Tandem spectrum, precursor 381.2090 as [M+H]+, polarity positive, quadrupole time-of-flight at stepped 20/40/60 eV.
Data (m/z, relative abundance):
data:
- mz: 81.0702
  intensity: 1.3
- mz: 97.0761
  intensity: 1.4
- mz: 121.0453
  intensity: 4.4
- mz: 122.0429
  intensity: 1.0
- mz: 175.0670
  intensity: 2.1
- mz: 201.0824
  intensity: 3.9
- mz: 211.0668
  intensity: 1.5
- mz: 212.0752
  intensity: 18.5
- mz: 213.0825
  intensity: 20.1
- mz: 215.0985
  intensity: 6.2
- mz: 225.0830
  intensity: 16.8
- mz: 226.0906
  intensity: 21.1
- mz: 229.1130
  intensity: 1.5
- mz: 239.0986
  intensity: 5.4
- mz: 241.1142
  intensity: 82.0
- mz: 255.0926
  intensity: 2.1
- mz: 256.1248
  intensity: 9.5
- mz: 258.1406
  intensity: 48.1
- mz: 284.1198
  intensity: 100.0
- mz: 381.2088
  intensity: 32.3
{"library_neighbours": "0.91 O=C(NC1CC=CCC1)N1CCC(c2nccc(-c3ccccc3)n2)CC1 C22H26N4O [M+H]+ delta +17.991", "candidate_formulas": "C16H30ClF5N2 (-0.1 ppm), C16H33ClN4O2S (+1.2 ppm), C22H25FN4O (+1.3 ppm), C20H30FN2O2P (-3.1 ppm); 59 CHNOPSFCl formulas within 10 ppm", "formula": "C22H25FN4O", "precursor_ion": "C22H26FN4O+", "smiles": "c1cc(-c2ccnc(C3CCN(C(=O)NC4CC=CCC4)CC3)n2)ccc1F", "name": "N-(cyclohex-3-en-1-yl)-4-[4-(4-fluorophenyl)pyrimidin-2-yl]piperidine-1-carboxamide"}
